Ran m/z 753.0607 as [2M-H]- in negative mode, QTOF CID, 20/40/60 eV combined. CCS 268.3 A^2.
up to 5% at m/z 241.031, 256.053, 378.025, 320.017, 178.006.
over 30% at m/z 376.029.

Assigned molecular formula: C15H12ClN5O3S
Which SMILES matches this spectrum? c1(Cl)ccc(S(C)(=O)=O)cc1C(=O)Nc1cccc(-c2nnn[nH]2)c1
